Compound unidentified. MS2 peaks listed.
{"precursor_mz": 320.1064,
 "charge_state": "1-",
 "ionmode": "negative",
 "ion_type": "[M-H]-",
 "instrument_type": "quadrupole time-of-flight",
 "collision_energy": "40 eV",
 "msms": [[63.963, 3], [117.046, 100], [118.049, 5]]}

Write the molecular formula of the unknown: C15H19N3O3S. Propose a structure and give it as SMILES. C(NC(=O)C(C)n1cnc2ccccc21)C1CCS(=O)(=O)C1.
